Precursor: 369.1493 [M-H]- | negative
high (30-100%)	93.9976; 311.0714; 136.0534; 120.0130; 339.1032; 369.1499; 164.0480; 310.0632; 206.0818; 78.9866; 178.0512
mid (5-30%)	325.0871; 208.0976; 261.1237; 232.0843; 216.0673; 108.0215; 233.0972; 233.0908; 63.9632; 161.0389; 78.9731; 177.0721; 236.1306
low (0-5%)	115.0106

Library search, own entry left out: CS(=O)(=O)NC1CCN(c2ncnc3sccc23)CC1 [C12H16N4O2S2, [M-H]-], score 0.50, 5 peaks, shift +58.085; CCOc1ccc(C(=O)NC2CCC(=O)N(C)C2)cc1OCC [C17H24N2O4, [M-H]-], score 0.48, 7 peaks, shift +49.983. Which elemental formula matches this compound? C17H26N2O5S. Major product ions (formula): 339.1032 C15H19N2O5S-; 311.0714 C13H15N2O5S-; 310.0632 C13H14N2O5S-; 206.0818 C11H12NO3-; 164.0480 C9H8O3-; 136.0534 C8H8O2-; 120.0130 C3H6NO2S-; 93.9976 CH4NO2S-. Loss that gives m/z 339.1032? C2H6. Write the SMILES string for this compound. CCOc1ccc(OCC)c(C(=O)N2CCC(NS(C)(=O)=O)CC2)c1. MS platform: Bruker timsTOF Pro 2. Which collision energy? 40 eV. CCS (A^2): 197.3.
